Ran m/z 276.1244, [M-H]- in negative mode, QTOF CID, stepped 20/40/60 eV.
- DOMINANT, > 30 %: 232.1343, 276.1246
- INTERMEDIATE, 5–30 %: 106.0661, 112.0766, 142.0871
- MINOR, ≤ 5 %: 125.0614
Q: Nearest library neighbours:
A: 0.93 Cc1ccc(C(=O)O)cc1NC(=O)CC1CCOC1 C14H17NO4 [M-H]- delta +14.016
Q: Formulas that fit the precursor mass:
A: C15H19NO4 (+1.0 ppm), C12H20FNO5 (-3.2 ppm), C16H15N5 (-3.9 ppm), C10H20ClN5O2 (+4.1 ppm), C16H20FNS (+5.9 ppm); 15 CHNOPSFCl formulas within 10 ppm
Q: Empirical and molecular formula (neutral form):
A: C15H19NO4
Q: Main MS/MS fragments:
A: 232.1343 C14H18NO2-; 142.0871 C7H12NO2-; 106.0661 C7H8N-
Q: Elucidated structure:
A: Cc1ccc(C(=O)O)cc1NC(=O)CC1CCOCC1
